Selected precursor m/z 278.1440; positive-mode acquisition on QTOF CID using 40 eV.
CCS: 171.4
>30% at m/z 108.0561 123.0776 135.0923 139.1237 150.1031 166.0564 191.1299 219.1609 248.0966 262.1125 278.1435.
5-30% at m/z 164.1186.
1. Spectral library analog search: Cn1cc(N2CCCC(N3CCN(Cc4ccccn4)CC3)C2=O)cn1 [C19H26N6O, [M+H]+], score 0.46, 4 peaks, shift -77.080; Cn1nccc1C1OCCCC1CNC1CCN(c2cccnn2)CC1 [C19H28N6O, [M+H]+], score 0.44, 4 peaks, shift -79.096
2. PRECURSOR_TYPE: [M+H]+
3. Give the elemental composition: C13H19N5S
4. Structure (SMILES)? c1(C(C)(C)C)nc(C)cc(Sc2nnc(CC)[nH]2)n1
5. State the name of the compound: 2-tert-butyl-4-[(5-ethyl-4H-1,2,4-triazol-3-yl)sulfanyl]-6-methylpyrimidine
